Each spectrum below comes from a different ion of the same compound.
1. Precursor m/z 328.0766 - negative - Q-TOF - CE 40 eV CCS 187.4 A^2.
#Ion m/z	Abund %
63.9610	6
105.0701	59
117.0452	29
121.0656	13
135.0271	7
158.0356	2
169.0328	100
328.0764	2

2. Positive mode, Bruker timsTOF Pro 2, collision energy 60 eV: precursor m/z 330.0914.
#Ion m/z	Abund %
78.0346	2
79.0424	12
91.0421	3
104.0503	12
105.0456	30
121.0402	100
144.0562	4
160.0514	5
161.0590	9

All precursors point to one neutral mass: 329.0839 from 328.0766 as [M-H]-; 329.0841 from 330.0914 as [M+H]+.
- Deduce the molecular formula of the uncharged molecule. C16H15N3O3S
- Major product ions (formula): from the [M+H]+ precursor, 160.0514 C8H6N3O+; 144.0562 C8H6N3+; 79.0424 C5H5N+
- Deduced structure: Cc1ccc(C)c(S(=O)(=O)Nc2cc(-c3cccnc3)on2)c1
